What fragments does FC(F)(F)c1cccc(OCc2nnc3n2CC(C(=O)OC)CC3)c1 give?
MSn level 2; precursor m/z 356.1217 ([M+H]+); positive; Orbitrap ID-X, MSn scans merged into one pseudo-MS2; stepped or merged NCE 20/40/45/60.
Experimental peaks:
<pre>
(42.0339,2%)
(53.0386,2%)
(68.0494,2%)
(95.0603,3%)
(96.0443,4%)
(136.0868,100%)
(137.0945,50%)
(180.0768,3%)
(195.1002,36%)
(356.1214,36%)
</pre>
